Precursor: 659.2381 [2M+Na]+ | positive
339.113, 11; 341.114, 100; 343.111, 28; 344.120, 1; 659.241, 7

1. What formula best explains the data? C16H19ClN4O
2. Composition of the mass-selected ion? C32H38Cl2N8NaO2+
3. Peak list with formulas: 341.114 C16H19ClN4NaO+
4. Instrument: Bruker timsTOF Pro 2
5. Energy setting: 20 eV
6. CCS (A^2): 261.0
